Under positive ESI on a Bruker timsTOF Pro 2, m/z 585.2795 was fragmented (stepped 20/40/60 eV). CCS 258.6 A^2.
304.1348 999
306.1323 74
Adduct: [2M+Na]+
Neutral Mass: 281.1449
Formula: C15H23NO2S
